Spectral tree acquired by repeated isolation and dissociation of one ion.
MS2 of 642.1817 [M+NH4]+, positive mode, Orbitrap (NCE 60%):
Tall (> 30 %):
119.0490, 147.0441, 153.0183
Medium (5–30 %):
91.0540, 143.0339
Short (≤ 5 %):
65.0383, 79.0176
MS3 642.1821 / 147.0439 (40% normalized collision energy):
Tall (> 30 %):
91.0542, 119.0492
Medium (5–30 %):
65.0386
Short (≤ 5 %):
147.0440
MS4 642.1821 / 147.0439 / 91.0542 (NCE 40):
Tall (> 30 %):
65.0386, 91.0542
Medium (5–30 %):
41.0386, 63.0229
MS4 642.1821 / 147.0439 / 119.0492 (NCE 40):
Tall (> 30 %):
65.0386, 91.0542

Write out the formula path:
C31H32NO14+, minus C22H25NO12 gives C9H7O2+, minus C2O2 gives C7H7+
C31H32NO14+, minus C22H25NO12 gives C9H7O2+, minus CO gives C8H7O+
- Neutral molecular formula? C31H28O14
- Candidate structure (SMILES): O=C(C=Cc1ccc(O)cc1)OCC1OC(OC(=O)c2cc(O)c(O)c(O)c2)C(OC(=O)C=Cc2ccc(O)cc2)C(O)C1O
